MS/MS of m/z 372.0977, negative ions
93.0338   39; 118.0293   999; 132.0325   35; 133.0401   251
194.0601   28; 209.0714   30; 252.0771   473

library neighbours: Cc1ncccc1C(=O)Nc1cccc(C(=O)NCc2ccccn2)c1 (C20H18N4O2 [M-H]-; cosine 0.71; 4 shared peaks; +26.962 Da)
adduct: [M-H]-
formula: C21H15N3O4
precursor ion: C21H14N3O4-
fragments: 252.0771 C14H10N3O2-; 93.0338 C6H5O-
class: Triazoles
smiles: O=C(O)c1ccc(-n2nc(-c3ccccc3O)nc2-c2ccccc2O)cc1
name: Deferasirox
instrument: Orbitrap ID-X
collision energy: 60% (normalized)
